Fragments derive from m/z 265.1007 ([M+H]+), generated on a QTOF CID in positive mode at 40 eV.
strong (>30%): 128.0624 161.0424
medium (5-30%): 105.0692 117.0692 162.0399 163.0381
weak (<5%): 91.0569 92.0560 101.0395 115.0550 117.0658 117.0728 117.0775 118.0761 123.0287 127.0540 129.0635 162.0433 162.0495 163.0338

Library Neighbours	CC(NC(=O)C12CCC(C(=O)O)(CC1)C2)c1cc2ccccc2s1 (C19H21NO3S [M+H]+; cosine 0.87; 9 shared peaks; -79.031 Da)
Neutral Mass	264.0932
Formula	C13H16N2O2S
Smiles	CC(NC(=O)NCCO)c1csc2ccccc12
